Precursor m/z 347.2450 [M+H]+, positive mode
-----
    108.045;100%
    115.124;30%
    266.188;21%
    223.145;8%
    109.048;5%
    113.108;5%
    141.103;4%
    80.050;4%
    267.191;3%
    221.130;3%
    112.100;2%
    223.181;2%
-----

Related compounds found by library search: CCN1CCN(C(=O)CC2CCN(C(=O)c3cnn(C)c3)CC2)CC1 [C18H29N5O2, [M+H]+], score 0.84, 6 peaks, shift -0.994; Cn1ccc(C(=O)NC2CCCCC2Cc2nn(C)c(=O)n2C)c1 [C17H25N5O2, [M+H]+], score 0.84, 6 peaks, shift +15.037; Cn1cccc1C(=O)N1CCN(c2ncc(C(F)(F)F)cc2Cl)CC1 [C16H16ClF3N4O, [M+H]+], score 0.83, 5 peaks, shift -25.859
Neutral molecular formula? C19H30N4O2
RDBE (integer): 7
Translate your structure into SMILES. CCN1CCN(C(=O)CC2CCN(C(=O)c3cccn3C)CC2)CC1
Which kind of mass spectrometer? Bruker timsTOF Pro 2
Collision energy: 40 eV
Collision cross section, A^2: 177.2
